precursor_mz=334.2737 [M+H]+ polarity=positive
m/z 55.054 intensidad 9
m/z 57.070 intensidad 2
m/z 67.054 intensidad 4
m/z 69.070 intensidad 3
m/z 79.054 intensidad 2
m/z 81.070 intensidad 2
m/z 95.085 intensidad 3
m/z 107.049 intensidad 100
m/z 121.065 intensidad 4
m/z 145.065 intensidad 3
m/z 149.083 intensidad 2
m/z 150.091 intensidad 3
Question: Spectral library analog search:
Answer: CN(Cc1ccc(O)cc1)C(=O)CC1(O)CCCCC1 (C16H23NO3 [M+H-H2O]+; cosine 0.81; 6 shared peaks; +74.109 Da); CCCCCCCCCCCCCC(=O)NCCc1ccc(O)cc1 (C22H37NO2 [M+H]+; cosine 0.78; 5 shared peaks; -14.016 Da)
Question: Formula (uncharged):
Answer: C21H35NO2
Question: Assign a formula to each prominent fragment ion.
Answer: 121.065 C8H9O+, 107.049 C7H7O+, 55.054 C4H7+
Question: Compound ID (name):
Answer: 4-[(E)-3-Hydroxy-8,10-dimethyl-2-(methylamino)dodec-6-enyl]phenol
Question: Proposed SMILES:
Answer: CCC(C)CC(C)C=CCCC(O)C(Cc1ccc(O)cc1)NC
Question: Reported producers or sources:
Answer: Pseudallescheria boydii
Question: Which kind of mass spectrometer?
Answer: Orbitrap ID-X
Question: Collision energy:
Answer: NCE 60%
